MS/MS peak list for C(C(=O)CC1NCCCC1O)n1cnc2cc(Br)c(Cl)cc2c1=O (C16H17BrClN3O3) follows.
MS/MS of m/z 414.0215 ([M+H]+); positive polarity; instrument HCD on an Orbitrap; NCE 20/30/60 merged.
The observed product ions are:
# abundant
100.076 [C5H10NO+],120.081 [C8H10N+],138.091 [C8H12NO+]
# less abundant
82.065 [C5H8N+],95.049 [C6H7O+],110.096 [C7H12N+],121.065 [C8H9O+]
# low abundance
258.927 [C8H5BrClN2O+]
